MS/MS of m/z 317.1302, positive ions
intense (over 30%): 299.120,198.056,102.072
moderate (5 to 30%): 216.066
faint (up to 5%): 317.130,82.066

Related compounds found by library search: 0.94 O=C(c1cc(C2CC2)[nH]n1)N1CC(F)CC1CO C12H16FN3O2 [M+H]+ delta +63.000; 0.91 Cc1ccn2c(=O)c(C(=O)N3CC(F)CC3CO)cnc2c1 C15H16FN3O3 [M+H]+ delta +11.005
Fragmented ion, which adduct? [M+H]+
Formula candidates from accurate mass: C18H21O3P (+0.3 ppm), C11H25ClN2O4S (+1.8 ppm), C17H17FN2O3 (+1.9 ppm), C15H14F2N6 (-5.9 ppm); 52 CHNOPSFCl formulas within 10 ppm
Provide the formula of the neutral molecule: C17H17FN2O3
Interpreted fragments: 299.120 C17H16FN2O2+; 102.072 C5H9FN+
functional_groups: amide; alcohol; benzene ring; pyridine; pyrrolidine
Identify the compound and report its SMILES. O=C(c1ccc(-c2ccccc2)[nH]c1=O)N1CC(F)CC1CO
What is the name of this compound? 3-[(2S,4S)-4-fluoro-2-(hydroxymethyl)pyrrolidine-1-carbonyl]-6-phenyl-1,2-dihydropyridin-2-one
Which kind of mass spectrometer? Bruker timsTOF Pro 2
Collision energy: 20 eV
CCS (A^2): 172.6
